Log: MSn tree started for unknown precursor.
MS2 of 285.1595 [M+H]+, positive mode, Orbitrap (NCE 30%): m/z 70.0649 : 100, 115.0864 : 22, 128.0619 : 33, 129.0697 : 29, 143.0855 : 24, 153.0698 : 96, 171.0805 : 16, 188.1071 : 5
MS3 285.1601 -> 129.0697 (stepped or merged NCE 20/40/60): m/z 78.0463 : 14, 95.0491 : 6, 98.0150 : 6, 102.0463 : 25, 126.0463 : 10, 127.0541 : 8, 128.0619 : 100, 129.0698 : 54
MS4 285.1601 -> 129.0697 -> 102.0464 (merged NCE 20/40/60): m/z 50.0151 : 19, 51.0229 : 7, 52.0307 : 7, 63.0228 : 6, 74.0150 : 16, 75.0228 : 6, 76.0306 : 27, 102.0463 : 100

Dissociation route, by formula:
C17H21N2O2+ -(C7H12N2O2)-> C10H9+ -(C2H3)-> C8H6+
Question: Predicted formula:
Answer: C17H20N2O2
Question: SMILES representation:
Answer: C#CCOC1Cc2ccccc2C1NC(=O)C1CCCN1
